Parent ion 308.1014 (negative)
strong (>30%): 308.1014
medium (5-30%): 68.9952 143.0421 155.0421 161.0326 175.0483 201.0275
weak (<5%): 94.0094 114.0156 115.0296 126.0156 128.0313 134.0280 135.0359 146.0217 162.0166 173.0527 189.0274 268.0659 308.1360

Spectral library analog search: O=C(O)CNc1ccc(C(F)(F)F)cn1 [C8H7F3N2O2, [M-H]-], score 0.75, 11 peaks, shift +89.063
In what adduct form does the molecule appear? [M-H]-
Neutral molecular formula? C15H14F3N3O
What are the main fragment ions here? 175.0483 C7H6F3N2-; 161.0326 C6H4F3N2-; 155.0421 C7H5F2N2-
Substructure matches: amide; benzene ring; pyridine; trifluoromethyl
Please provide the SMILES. O=C(CNc1ccc(C(F)(F)F)cn1)NCc1ccccc1
MS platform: Orbitrap ID-X
Collision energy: merged NCE 20/30/60
